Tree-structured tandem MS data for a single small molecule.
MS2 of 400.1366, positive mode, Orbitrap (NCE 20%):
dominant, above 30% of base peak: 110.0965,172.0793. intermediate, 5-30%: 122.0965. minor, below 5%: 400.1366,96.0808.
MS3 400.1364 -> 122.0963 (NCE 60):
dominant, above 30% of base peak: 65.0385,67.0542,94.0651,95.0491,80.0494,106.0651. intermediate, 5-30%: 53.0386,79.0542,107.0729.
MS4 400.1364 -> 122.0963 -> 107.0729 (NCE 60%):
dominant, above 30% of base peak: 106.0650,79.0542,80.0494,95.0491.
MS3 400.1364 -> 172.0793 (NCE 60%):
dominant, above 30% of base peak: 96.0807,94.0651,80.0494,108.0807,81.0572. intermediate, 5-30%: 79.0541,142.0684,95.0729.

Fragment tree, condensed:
C17H26N3O4S2+ -(C9H14N2O4S2)-> C8H12N+ -(CH3)-> C7H9N+
C17H26N3O4S2+ -(C9H12N2O3S)-> C8H14NOS+
Q: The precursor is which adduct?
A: [M+H]+
Q: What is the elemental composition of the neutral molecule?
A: C17H25N3O4S2
Q: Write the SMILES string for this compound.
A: CCNS(=O)(=O)c1ccc(C(=O)N=S2(=O)CCCC3(CCCN3)C2)cc1
